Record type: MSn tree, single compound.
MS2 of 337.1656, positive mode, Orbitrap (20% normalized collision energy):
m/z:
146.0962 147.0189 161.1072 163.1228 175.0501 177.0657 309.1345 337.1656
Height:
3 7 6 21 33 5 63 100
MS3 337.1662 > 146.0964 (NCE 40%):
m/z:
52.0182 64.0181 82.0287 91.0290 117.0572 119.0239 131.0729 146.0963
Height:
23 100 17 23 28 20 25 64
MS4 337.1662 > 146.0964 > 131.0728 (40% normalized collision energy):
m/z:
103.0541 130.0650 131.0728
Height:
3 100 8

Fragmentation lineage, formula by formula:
C19H21N4O2+ -(C9H9N3O2)-> C10H12N+ -(CH3)-> C9H9N+
{"adduct": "[M+H]+", "formula": "C19H20N4O2", "smiles": "CCc1noc2ncc(C(=O)N3CCC(c4ccccn4)CC3)cc12"}
